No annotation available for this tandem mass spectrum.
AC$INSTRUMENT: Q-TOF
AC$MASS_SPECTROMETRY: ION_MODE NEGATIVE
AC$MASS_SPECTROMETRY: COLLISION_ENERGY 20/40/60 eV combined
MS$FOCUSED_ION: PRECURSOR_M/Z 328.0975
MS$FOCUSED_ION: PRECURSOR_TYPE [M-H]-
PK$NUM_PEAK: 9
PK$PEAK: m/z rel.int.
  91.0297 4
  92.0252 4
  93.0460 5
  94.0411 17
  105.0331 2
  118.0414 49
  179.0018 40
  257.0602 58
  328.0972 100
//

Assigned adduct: [M-H]-. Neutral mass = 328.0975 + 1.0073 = 329.1048 Da.
Within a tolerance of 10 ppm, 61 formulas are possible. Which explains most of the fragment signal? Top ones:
C11H13F2N7O3 -0.1 ppm, 100%
C9H15F4N7S +0.6 ppm, 100%
C16H16ClN5O +1.3 ppm, 100%
In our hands C16H16ClN5O and C11H13F2N7O3 covered the product ions equally; we went with C16H16ClN5O (+1.3 ppm, RDBE 11).
Here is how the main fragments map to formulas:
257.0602 C13H10ClN4-, loss of C3H5NO
179.0018 C8H4ClN2O-, loss of C8H11N3
118.0414 C6H4N3-, loss of C10H11ClN2O
What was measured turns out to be CCNC(=O)c1cc(Cl)ccc1NCc1cn2cccnc2n1, i.e. C16H16ClN5O.
